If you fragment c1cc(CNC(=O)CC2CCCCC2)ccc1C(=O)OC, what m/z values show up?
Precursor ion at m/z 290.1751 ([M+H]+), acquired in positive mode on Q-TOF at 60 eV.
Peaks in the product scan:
strong (>30%): 121.0652 [C8H9O+]
medium (5-30%): 77.0385 [C6H5+] 78.0464 [C6H6+] 89.0387 [C7H5+] 90.0467 [C7H6+] 91.0545 [C7H7+] 106.0415 [C7H6O+] 118.0416 [C8H6O+] 149.0600 [C9H9O2+]
Collision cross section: 179.2
